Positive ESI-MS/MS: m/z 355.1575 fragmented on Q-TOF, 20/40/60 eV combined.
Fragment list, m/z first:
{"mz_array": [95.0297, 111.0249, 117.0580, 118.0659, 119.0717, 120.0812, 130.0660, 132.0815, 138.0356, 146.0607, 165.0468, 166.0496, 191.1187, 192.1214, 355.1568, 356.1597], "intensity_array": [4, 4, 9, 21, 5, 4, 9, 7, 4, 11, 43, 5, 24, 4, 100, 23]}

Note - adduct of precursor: [M+H]+. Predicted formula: C19H19FN4O2. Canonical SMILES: CCN1C(=O)CC(CNc2nc3cc(F)ccc3o2)C1c1cccnc1. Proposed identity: (4S,5R)-1-ethyl-4-{[(5-fluoro-1,3-benzoxazol-2-yl)amino]methyl}-5-(pyridin-3-yl)pyrrolidin-2-one.
